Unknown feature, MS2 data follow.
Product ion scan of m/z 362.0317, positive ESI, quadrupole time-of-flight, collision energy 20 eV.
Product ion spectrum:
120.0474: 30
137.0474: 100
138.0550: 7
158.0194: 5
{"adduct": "[M+H]+", "neutral_mass": "361.0232", "precursor_ion": "C14H11F3NO5S+", "fragments": "138.0550 C7H8NO2+, 137.0474 C7H7NO2+", "formula": "C14H10F3NO5S", "rdbe": "9", "groups": "carboxylic acid, aniline nitrogen, sulfonamide, benzene ring, trifluoromethyl", "name": "3-[2-(trifluoromethoxy)benzenesulfonamido]benzoic acid", "smiles": "O=C(O)c1cccc(NS(=O)(=O)c2ccccc2OC(F)(F)F)c1"}
